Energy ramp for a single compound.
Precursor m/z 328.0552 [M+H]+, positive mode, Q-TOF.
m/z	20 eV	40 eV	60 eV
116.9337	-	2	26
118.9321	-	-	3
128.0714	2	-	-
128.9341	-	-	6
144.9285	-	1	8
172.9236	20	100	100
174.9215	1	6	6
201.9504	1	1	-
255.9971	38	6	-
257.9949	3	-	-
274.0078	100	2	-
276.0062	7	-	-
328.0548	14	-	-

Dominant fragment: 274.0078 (C10H13BrNO3+) at low energy, 172.9236 (C5H2BrO2+) at high energy.
1. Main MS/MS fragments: 274.0078 C10H13BrNO3+, 255.9971 C10H11BrNO2+, 172.9236 C5H2BrO2+, 116.9337 C3H2Br+
2. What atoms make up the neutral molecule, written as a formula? C14H18BrNO3
3. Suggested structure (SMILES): O=C(c1occc1Br)N1CCCC(OCC2CC2)C1
